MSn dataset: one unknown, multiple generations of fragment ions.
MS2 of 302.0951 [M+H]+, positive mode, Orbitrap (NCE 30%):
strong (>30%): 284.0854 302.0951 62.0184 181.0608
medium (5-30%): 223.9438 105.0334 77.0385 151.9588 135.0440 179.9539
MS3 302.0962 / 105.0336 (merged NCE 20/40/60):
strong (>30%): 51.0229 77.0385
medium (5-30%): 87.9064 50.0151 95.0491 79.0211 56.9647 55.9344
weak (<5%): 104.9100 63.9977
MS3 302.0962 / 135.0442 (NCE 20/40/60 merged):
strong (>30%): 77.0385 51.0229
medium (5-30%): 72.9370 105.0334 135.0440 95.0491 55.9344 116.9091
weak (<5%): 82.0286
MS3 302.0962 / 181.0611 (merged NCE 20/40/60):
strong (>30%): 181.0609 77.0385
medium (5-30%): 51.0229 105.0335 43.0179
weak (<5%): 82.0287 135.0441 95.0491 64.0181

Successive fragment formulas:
C15H16N3O2S+, minus C8H11N3OS gives C7H5O+
1. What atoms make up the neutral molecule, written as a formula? C15H15N3O2S
2. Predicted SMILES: CSc1ccccc1NC(=O)c1cc2c(nn1)CCOC2
